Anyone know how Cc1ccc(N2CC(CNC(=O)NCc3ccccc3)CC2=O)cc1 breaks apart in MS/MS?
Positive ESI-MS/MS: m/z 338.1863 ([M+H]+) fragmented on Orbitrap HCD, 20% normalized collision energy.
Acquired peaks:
peak_mz	intensity	annotation
91.0540	21	C7H7+
108.0806	4	C7H10N+
188.1069	2	C12H14NO+
205.1334	100	C12H17N2O+
231.1126	4	C13H15N2O2+
295.1806	6	C19H23N2O+
321.1594	8	C20H21N2O2+
338.1859	9	C20H24N3O2+
